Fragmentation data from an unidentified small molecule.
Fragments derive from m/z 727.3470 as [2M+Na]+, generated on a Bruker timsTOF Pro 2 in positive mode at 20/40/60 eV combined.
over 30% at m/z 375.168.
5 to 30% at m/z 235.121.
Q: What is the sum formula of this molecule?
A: C21H24N2O3
Q: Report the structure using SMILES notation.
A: Cc1ccccc1CN(Cc1ccccn1)C(=O)C1CCC(C(=O)O)C1
